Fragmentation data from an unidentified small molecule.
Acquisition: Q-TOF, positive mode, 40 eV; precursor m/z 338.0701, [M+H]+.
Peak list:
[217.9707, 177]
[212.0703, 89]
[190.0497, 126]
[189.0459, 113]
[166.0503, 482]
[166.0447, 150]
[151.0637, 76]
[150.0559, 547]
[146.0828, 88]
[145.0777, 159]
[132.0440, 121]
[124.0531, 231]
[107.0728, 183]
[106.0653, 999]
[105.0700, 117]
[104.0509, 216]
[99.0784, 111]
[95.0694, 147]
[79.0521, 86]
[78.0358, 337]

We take [M+H]+, so the intact neutral weighs 338.0701 - 1.0073 = 337.0628 Da.
Elemental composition C15H15NO6S (+2.4 ppm, RDBE 9), picked from 92 formulas within 10 ppm.
Peak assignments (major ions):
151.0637 C8H9NO2+, loss of C7H7O4S
150.0559 C8H8NO2+, loss of C7H8O4S
132.0440 C8H6NO+, loss of C7H10O5S
124.0531 C7H8O2+, loss of C8H8NO4S
107.0728 C7H9N+, loss of C8H7O6S
106.0653 C7H8N+, loss of C8H8O6S
104.0509 C7H6N+, loss of C8H10O6S
Fragments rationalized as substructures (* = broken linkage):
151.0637 *Nc1cccc(CC(=O)O)c1
150.0559 *Nc1cccc(CC(=O)O)c1
132.0440 *Nc1cccc(CC(*)=O)c1
124.0531 *c1cc(OC)ccc1O
In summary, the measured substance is COc1ccc(O)c(S(=O)(=O)Nc2cccc(CC(=O)O)c2)c1, of composition C15H15NO6S.
